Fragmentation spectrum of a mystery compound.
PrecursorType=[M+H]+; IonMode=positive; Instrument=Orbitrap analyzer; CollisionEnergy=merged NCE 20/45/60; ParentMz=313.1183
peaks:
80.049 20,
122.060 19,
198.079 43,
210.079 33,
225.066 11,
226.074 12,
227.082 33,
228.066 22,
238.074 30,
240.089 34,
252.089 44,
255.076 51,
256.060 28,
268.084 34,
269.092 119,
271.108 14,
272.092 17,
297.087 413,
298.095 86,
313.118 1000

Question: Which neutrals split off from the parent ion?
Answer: CH3 (a methyl radical) to 298.095
Question: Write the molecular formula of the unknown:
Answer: C17H16N2O4
Question: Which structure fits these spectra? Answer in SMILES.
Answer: COc1ccc(-c2nc3ccc(NC(C)=O)cc3o2)cc1OC
Question: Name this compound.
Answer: N-[2-(3,4-dimethoxyphenyl)-1,3-benzoxazol-6-yl]acetamide
